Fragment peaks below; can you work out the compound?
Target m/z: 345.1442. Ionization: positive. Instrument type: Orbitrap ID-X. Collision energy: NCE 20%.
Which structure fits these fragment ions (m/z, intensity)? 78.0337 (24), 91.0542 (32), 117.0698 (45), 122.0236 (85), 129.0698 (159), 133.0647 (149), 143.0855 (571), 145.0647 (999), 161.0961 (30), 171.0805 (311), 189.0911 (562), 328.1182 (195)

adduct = [M+NH4]+
formula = C18H17NO5
name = 3BDO
smiles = O=C1OC(COc2ccccc2[N+](=O)[O-])CC1Cc1ccccc1
